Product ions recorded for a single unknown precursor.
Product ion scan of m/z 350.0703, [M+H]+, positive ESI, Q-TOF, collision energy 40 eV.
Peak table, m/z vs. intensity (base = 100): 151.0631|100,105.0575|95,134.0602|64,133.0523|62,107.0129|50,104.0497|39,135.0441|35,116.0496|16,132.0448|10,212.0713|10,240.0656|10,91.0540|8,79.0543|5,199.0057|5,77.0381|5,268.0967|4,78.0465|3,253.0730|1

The [M+H]+ assignment implies a neutral mass of 350.0703 - 1.0073 = 349.0630 Da.
10 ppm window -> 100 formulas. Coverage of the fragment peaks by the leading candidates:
C17H11N5O2S -0.9 ppm, 100%
C12H12ClN9S +1.5 ppm, 100%
C16H15NO6S +2.9 ppm, 100%
C19H12ClN3O2 +3.5 ppm, 100%
Same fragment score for C16H15NO6S and C17H11N5O2S; reported formula C16H15NO6S (error +2.9 ppm, RDBE 10).
Product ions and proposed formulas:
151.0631 C8H9NO2+, loss of C8H7O4S
134.0602 C8H8NO+, loss of C8H8O5S
133.0523 C8H7NO+, loss of C8H9O5S
107.0129 C6H3O2+, loss of C10H13NO4S
105.0575 C7H7N+, loss of C9H9O6S
Which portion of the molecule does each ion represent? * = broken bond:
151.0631 *N(C)c1ccccc1C(=O)O
134.0602 *C(=O)c1ccccc1N(*)C
133.0523 *C(=O)c1ccccc1N(*)C
105.0575 *c1ccccc1N(*)C
Correct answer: O=C(O)c1ccccc1N(C)S(=O)(=O)c1cccc2c1OCCO2 with formula C16H15NO6S
